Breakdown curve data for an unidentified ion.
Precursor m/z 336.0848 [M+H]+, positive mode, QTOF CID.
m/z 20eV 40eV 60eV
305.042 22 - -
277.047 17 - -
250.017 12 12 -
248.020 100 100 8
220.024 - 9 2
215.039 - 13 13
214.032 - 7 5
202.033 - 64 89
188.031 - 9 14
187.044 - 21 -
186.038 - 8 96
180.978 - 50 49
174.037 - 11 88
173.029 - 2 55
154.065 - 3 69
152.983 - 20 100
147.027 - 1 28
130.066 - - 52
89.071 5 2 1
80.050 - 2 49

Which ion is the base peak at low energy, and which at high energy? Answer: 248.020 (C12H10NOS2+) and 152.983 (C7H5S2+), respectively.
Fragmentation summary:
305.042 C14H13N2O2S2+; 277.047 C13H13N2OS2+; 248.020 C12H10NOS2+; 215.039 C12H9NOS+; 202.033 C11H8NOS+; 186.038 C11H8NS+; 174.037 C10H8NS+; 173.029 C10H7NS+
So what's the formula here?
C15H17N3O2S2
Q: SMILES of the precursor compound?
CNC(=O)CNC(=O)c1c(-n2cccc2)sc2c1CCSC2
